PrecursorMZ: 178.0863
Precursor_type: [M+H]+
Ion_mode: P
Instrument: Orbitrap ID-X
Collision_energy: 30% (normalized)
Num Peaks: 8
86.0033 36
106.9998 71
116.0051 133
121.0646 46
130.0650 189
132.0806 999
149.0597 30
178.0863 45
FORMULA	C10H11NO2
SMILES	O=C(O)C1CNCc2ccccc21
